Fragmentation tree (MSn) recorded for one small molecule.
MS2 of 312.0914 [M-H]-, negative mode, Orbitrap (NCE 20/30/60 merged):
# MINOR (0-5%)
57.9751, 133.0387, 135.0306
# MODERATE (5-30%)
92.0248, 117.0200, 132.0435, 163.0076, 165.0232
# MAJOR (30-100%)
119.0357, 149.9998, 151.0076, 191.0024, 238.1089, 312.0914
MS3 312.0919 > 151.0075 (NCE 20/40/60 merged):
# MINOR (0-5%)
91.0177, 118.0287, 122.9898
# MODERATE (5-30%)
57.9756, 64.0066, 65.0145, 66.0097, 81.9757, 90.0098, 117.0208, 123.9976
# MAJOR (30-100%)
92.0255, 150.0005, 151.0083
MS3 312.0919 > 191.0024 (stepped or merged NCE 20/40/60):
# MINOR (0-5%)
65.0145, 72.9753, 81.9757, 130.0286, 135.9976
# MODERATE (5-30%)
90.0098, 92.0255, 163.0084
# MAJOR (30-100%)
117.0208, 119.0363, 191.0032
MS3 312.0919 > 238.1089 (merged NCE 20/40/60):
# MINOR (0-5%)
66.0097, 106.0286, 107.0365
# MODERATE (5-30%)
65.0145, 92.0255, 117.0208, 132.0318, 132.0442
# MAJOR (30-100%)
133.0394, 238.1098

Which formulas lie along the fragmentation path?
C15H14N5OS- -(C10H11NO)-> C5H3N4S-
C15H14N5OS- -(C8H11N)-> C7H3N4OS-
Which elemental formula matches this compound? C15H15N5OS. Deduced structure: Cc1cccc(C)c1NC(=O)CSc1ncnc2nc[nH]c12.
